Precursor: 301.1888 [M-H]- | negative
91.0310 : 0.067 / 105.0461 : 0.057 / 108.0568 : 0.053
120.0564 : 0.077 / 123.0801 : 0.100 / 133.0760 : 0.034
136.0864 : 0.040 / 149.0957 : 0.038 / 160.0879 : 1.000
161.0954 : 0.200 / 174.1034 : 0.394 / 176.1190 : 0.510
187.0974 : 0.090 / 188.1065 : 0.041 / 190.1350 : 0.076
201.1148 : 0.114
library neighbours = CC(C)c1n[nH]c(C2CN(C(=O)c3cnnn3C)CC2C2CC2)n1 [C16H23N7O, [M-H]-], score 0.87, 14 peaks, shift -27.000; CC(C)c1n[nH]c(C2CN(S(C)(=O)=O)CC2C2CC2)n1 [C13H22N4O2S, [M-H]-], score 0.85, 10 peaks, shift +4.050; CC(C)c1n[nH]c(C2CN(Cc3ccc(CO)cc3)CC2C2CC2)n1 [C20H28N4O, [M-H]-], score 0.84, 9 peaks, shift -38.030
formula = C14H22N8
fragments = 201.1148 C11H13N4-, 176.1190 C10H14N3-, 174.1034 C10H12N3-, 161.0954 C9H11N3-, 160.0879 C9H10N3-
smiles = C1C(c2nc(C(C)C)n[nH]2)C(C2CC2)CN1c1nnnn1C
instrument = Bruker timsTOF Pro 2
collision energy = 60 eV
ccs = 178.3
